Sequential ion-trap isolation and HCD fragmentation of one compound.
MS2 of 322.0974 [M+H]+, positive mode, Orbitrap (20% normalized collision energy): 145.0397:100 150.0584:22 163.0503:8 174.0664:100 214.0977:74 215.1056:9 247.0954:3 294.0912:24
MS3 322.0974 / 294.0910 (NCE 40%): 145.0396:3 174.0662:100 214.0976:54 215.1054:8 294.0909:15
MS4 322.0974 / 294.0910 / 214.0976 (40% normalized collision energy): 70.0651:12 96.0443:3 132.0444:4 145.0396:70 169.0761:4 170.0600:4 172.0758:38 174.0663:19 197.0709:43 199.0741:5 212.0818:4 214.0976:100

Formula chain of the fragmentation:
C13H16N5O3S+, minus N2 gives C13H16N3O3S+
formula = C13H15N5O3S
smiles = CS(=O)(=O)C1CCN(C(=O)c2ccccc2-n2cnnn2)C1
